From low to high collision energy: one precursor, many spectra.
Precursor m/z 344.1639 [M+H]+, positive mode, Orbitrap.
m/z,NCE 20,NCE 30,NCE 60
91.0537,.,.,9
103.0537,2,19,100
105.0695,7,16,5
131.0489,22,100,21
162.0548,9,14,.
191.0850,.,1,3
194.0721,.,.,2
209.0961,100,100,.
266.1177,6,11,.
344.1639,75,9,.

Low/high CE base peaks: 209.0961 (C15H13O+) / 103.0537 (C8H7+).
1. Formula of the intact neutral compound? C23H21NO2
2. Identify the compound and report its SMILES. CC(=O)c1cccc(NC(=O)c2ccccc2CCc2ccccc2)c1
